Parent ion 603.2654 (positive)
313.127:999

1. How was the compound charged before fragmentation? [2M+Na]+
2. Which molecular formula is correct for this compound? C14H18N4O3
3. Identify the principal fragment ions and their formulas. 313.127 C14H18N4NaO3+
4. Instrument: Bruker timsTOF Pro 2
5. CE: 20/40/60 eV combined
6. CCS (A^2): 240.5
